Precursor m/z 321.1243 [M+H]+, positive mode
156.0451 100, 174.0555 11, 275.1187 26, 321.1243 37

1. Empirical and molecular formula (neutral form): C19H16N2O3
2. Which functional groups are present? carboxylic acid; amide; benzene ring; pyridine
3. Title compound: (2S)-3-phenyl-2-[(quinolin-8-yl)formamido]propanoic acid
4. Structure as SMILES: O=C(NC(Cc1ccccc1)C(=O)O)c1cccc2cccnc12
5. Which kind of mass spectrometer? Bruker timsTOF Pro 2
6. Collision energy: 20 eV
7. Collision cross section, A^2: 174.5
